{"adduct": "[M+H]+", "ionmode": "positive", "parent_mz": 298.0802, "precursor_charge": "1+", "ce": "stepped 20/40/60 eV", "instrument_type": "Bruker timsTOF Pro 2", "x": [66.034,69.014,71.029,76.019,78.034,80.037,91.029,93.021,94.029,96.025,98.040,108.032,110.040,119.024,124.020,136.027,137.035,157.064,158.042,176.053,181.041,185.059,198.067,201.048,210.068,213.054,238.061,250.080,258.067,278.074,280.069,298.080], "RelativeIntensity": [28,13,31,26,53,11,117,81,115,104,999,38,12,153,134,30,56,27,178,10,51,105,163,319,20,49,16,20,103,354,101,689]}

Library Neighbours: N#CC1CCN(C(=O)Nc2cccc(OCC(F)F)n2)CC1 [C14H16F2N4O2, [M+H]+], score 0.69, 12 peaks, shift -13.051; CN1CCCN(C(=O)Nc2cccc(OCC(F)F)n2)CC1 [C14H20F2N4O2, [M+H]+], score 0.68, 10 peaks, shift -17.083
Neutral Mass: 297.0725
Candidate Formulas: C14H14F2NO2P (-0.3 ppm), C13H10F3N3O2 (+1.4 ppm), C18H13ClFN (+2.9 ppm); 45 CHNOPSFCl formulas within 10 ppm
Formula: C13H10F3N3O2
Fragments: 278.074 C13H10F2N3O2+, 201.048 C8H7F2N2O2+, 98.040 C5H5FN+
Smiles: O=C(Nc1cccc(OCC(F)F)n1)c1ccncc1F
Name: N-[6-(2,2-difluoroethoxy)pyridin-2-yl]-3-fluoropyridine-4-carboxamide
